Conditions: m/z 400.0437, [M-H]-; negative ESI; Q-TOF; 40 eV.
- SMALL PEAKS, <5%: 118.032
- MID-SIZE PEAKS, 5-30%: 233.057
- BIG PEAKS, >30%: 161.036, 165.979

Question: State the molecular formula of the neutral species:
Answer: C18H15N3O4S2
Question: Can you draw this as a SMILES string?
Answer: O=C(O)CCNC(=O)c1ccc(NC(=O)c2cnc(-c3ccsc3)s2)cc1
